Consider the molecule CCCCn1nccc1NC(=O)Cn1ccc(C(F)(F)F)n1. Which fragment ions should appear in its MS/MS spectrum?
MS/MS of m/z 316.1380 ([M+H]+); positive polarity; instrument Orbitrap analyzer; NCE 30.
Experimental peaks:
Moderate (5-30%): m/z 149.032 / 240.069
Major (30-100%): m/z 84.056 / 96.056 / 124.051 / 242.065 / 260.076 / 316.138
